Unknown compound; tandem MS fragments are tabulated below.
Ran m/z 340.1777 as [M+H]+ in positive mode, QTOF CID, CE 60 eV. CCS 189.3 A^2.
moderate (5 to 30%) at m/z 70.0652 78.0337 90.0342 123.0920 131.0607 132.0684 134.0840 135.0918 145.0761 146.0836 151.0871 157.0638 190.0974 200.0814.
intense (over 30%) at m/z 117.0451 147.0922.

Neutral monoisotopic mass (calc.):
339.1695
Precursor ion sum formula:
C18H22N5O2+
Fragment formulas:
147.0922 C9H11N2+, 132.0684 C8H8N2+, 117.0451 C7H5N2+
The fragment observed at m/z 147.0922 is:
C9H11N2+
Which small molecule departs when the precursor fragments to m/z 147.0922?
C9H11N3O2
Proposed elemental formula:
C18H21N5O2
In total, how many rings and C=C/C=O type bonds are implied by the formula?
11
Groups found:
amide; methoxy; nitrile; pyridine; pyrrolidine; imidazole
Predicted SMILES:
COC1CC(c2nc(C)c(C)[nH]2)N(C(=O)c2cc(C)c(C#N)cn2)C1
Compound:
6-[(2S,4R)-2-(4,5-dimethyl-1H-imidazol-2-yl)-4-methoxypyrrolidine-1-carbonyl]-4-methylpyridine-3-carbonitrile
